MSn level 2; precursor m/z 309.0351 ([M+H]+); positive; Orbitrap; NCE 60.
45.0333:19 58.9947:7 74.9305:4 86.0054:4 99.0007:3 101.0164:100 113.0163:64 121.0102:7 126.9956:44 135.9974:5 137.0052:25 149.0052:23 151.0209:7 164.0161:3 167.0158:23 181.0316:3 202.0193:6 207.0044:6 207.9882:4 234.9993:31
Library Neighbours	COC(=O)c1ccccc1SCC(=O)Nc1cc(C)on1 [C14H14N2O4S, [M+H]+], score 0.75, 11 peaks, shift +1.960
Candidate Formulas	C10H10F2N2O5S (-0.1 ppm), C11H3F3N6O2 (+2.8 ppm), C7H8F4N2O7 (+3.4 ppm), C13H12N2O3S2 (-3.6 ppm), C12H11ClF2O5 (+4.9 ppm); 40 CHNOPSFCl formulas within 5 ppm
Formula	C13H12N2O3S2
Precursor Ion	C13H13N2O3S2+
Groups	ester, amide, methoxy, thioether, benzene ring, thiazole
Smiles	COC(=O)c1ccccc1SCC(=O)Nc1nccs1
